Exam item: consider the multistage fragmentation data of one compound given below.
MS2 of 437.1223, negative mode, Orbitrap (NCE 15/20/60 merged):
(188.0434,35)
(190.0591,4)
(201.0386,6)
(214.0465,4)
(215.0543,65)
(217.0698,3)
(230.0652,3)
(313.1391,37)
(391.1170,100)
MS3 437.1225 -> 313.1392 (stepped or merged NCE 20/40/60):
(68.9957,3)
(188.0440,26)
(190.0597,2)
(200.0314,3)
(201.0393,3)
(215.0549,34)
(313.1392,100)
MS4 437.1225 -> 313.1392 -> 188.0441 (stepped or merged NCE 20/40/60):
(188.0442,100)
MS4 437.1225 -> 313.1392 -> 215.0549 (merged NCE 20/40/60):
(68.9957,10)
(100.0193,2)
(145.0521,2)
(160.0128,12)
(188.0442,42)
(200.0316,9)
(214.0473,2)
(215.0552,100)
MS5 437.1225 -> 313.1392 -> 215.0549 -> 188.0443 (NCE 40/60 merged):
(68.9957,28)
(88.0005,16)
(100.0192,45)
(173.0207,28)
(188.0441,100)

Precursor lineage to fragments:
C15H20F3N6O4S- -(C2H4O4S)-> C13H16F3N6- -(C5H10N2)-> C8H6F3N4- -(CHN)-> C7H5F3N3-
{"adduct": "[M+HCOO]-", "formula": "C14H19F3N6O2S", "smiles": "Cc1c(NCC2CCCN2S(C)(=O)=O)nn2c(C(F)(F)F)nnc2c1C"}
